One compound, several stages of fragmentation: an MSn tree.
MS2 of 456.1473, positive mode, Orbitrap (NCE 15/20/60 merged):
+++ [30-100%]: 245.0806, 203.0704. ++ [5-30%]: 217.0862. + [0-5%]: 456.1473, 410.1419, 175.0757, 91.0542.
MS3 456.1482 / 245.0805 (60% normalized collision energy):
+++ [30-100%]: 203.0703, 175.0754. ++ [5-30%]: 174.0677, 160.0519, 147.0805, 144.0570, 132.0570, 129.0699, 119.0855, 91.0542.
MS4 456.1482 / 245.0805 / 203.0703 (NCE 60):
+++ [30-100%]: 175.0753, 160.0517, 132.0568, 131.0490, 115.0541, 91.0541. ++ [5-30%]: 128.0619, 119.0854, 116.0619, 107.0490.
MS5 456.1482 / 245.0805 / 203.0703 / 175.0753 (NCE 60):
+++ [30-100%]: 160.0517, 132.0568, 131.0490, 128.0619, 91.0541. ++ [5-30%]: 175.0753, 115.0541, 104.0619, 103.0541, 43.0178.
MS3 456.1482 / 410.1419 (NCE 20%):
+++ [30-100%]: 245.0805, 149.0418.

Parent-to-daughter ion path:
C24H26NO6S+, minus C10H13NO2S gives C14H13O4+, minus C2H2O gives C12H11O3+, minus CO gives C11H11O2+
C24H26NO6S+, minus CH2O2 gives C23H24NO4S+
Q: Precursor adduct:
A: [M+H]+
Q: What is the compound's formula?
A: C24H25NO6S
Q: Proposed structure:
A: Cc1c(CCC(=O)NC(CSCc2ccccc2)C(=O)O)c(=O)oc2c(C)c(O)ccc12
Q: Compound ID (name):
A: EiM07-29140
